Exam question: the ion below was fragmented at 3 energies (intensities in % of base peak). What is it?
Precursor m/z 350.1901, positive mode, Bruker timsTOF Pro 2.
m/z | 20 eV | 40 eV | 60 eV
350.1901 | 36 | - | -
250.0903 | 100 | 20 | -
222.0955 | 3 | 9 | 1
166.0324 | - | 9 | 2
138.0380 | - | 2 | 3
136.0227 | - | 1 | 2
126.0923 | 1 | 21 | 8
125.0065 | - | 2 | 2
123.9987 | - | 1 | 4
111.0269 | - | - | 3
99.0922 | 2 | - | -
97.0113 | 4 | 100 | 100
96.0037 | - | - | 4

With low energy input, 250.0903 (C13H16NO2S+) is the prominent product ion; with high energy input, 97.0113 (C5H5S+) is.
adduct	[M+H]+
fragments	250.0903 C13H16NO2S+; 126.0923 C7H12NO+; 97.0113 C5H5S+
formula	C18H27N3O2S
smiles	CN1CCN(Cc2ccc(C(=O)N3CCOC4CCCC43)s2)CC1
